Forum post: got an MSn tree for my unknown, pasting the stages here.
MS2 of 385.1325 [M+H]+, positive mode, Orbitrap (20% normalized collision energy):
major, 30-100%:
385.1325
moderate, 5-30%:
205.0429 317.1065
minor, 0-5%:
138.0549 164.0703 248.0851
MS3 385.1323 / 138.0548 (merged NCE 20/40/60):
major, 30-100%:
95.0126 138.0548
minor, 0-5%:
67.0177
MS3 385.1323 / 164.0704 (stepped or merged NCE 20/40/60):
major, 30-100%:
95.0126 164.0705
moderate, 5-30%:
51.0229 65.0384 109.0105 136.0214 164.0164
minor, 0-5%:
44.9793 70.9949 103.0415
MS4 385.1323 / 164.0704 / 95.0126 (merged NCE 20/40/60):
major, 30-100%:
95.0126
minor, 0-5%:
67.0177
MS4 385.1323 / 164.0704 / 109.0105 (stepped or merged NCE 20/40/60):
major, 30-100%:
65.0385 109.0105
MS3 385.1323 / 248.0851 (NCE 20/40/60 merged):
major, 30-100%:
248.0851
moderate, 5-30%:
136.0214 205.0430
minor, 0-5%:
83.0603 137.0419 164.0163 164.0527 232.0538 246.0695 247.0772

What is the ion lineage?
C19H21N4O3S+, minus C12H13N3OS gives C7H8NO2+
C19H21N4O3S+, minus C10H11N3OS gives C9H10NO2+, minus C4H7N gives C5H3O2+
C19H21N4O3S+, minus C7H7NO2 gives C12H14N3OS+
Which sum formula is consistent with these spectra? C19H20N4O3S
Enter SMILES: Cn1c(N2CCN(C(=O)c3ccco3)CC2)nc2sc3c(c2c1=O)CCC3
